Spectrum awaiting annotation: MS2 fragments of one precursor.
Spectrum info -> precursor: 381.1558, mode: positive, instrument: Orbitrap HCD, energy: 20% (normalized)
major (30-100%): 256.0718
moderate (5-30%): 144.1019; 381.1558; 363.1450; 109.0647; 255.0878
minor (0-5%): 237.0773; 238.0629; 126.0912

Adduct [M+H]+ -> M = 381.1558 - 1.0073 = 380.1485 Da
My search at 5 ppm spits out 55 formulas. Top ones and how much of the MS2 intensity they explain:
C11H22FN8O4P -0.1 ppm, 100%
C20H20N4O4 +0.2 ppm, 100%
C10H18F2N10O4 +1.2 ppm, 100%
Tied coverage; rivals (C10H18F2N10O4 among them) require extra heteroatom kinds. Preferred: C20H20N4O4, +0.2 ppm, RDBE 13.
Reading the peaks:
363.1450 C20H19N4O3+, loss of water (H2O)
255.0878 C13H11N4O2+, loss of C7H10O2
237.0773 C13H9N4O+, loss of C7H12O3
144.1019 C7H14NO2+, loss of C13H7N3O2
109.0647 C7H9O+, loss of C13H12N4O3
Explained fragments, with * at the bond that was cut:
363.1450 *C(=O)C1CCCCC1NC(=O)c1c[nH]n2c(=O)cc(-c3ccccc3)nc12
255.0878 *NC(=O)c1c[nH]n2c(=O)cc(-c3ccccc3)nc12
144.1019 *NC1CCCCC1C(=O)O
109.0647 *C(=O)C1CCCCC1*
Conclusion: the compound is C(=O)(NC1CCCCC1C(=O)O)c1c[nH]n2c(=O)cc(-c3ccccc3)nc12, formula C20H20N4O4.
